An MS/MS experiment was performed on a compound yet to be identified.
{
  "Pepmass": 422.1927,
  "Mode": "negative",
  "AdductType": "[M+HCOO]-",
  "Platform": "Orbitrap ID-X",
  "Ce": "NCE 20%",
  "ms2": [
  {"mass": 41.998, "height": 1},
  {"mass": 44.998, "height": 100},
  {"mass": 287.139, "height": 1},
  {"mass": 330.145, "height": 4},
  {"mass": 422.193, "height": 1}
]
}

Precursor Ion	C20H28N3O7-
Fragments	330.145 C17H20N3O4-, 44.998 CHO2-
Formula	C19H27N3O5
Groups	ester, lactam, urea, benzene ring
Smiles	CCOC(=O)CCNC(=O)NCC1CC(=O)N(c2ccc(OCC)cc2)C1
